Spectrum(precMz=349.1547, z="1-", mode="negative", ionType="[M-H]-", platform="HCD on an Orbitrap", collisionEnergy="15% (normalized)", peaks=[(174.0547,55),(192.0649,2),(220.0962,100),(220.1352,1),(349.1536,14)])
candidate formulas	C13H26N4O5S (-1.2 ppm), C21H22N2O3 (-3.0 ppm), C11H23ClF4N6 (+3.1 ppm), C12H24FN6O3P (-3.4 ppm); 26 CHNOPSFCl formulas within 5 ppm
formula	C21H22N2O3
fragments	220.0962 C12H14NO3-; 174.0547 C10H8NO2-
class	Benzoic acids and derivatives
smiles	CCOC(=O)C(Cc1c[nH]c2ccccc12)NC(=O)c1ccc(C)cc1
